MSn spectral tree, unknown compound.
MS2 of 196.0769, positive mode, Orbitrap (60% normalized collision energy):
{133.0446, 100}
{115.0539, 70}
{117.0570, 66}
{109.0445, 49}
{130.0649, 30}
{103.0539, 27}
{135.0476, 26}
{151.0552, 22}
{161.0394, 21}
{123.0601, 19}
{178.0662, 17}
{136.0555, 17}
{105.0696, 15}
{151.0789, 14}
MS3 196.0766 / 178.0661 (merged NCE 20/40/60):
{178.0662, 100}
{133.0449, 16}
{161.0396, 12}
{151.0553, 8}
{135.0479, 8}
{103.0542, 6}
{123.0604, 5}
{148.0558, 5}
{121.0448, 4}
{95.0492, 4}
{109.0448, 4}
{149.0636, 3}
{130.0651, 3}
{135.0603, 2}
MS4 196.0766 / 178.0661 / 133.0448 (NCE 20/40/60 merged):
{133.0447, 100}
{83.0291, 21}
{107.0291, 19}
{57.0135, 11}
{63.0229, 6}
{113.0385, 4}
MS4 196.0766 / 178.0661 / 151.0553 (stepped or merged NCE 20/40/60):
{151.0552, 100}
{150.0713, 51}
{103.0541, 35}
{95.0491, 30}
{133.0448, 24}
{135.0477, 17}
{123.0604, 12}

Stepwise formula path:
C10H11FNO2+, minus H2O gives C10H9FNO+, minus CH3NO gives C9H6F+
C10H11FNO2+, minus H2O gives C10H9FNO+, minus CHN gives C9H8FO+
{"adduct": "[M+H]+", "formula": "C10H10FNO2", "smiles": "N1CCc2cc(F)cc(C(=O)O)c2C1"}
